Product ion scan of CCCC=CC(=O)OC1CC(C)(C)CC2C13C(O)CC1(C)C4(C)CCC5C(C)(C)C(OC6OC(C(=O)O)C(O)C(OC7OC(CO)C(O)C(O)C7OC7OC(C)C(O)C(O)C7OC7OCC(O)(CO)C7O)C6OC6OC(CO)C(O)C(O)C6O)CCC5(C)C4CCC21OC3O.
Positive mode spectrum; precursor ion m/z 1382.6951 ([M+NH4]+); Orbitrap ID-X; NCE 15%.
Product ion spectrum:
551.4100 35
437.3406 27
419.3326 21
339.0924 100
321.0820 24
309.1183 45
163.0602 30
